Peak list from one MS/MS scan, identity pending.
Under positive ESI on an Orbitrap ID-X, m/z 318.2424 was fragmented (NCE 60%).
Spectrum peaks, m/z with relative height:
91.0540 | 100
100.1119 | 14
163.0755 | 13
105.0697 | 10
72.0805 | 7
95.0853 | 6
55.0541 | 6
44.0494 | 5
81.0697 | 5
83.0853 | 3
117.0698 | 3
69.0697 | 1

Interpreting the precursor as [M+H]+ gives M = 318.2424 - 1.0073, i.e. 317.2351 Da.
Note: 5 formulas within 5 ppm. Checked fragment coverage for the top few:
C20H31NO2 -1.1 ppm, 100%
C15H32ClN5 +1.6 ppm, 27%
C13H31N7S -3.3 ppm, 35%
C13H28FN7O +3.7 ppm, 27%
Formula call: C20H31NO2 | -1.1 ppm | RDBE 6
Main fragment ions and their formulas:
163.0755 C10H11O2+, loss of C10H21N
105.0697 C8H9+, loss of C12H23NO2
100.1119 C6H14N+, loss of C14H18O2
91.0540 C7H7+, loss of C13H25NO2; benzyl/tropylium
72.0805 C4H10N+, loss of C16H22O2
Cleavage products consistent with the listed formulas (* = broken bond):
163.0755 *CCOC(=O)C(*)c1ccccc1
100.1119 *CCN(CC)CC
91.0540 *C(*)c1ccccc1
72.0805 *N(CC)CC
What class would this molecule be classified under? Benzene and substituted derivatives
It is drofenine, C20H31NO2; SMILES string CCN(CC)CCOC(=O)C(c1ccccc1)C1CCCCC1.
